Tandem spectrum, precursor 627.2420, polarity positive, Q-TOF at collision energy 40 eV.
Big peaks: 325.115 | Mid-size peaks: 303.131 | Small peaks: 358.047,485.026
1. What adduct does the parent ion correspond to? [2M+Na]+
2. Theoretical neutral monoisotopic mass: 302.1267
3. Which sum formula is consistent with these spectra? C16H18N2O4
4. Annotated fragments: 325.115 C16H18N2NaO4+
